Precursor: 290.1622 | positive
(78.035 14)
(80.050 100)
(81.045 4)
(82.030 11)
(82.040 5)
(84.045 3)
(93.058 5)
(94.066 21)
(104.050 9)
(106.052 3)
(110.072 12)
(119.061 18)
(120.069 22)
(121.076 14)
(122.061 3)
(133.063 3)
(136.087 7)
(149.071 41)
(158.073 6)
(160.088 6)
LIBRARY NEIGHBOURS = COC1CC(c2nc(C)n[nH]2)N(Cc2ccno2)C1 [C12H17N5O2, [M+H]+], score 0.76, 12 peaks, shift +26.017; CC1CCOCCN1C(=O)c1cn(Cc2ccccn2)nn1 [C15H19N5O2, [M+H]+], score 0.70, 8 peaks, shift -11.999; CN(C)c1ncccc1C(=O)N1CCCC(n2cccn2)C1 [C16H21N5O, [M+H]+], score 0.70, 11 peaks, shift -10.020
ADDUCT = [M+H]+
NEUTRAL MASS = 289.1539
FORMULA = C14H19N5O2
SMILES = COC1CC(c2nc(C3CC3)n[nH]2)N(Cc2ccon2)C1
INSTRUMENT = Bruker timsTOF Pro 2
COLLISION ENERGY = 60 eV
CCS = 166.4
